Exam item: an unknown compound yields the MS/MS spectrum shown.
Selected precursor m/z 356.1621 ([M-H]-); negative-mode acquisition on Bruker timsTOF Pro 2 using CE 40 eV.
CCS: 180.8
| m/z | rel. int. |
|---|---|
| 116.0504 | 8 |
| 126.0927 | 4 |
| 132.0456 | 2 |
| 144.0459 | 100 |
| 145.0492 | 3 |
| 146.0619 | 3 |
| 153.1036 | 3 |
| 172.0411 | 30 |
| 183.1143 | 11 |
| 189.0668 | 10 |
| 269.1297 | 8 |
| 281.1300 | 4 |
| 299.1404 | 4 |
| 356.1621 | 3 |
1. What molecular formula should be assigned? C19H23N3O4
2. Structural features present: amide; lactam; benzene ring; pyrrolidine
3. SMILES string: c1cccc2c1CC(=O)N2CC(=O)N1CC2COCCC2(C(=O)NC)C1
